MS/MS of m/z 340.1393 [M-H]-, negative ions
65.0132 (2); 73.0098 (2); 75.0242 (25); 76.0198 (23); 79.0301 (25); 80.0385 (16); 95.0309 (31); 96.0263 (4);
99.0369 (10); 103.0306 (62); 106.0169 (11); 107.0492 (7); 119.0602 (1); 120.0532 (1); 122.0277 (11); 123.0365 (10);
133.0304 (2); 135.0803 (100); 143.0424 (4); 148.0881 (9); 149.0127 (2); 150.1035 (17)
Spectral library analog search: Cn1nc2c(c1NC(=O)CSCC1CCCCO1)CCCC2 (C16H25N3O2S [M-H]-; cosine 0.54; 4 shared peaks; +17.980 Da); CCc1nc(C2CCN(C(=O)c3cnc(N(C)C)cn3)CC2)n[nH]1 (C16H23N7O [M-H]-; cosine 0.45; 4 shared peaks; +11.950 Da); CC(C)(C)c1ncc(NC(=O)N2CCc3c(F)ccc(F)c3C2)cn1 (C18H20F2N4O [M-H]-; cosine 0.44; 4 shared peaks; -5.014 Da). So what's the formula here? C15H18F3N5O. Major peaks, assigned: 103.0306 C6H3N2-, 79.0301 C4H3N2-, 76.0198 C5H2N-. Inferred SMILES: N(C(=O)Cc1ccn(CC(F)(F)F)n1)c1c2c(nn1C)CCCC2. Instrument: Bruker timsTOF Pro 2. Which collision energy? 60 eV. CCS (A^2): 185.3.
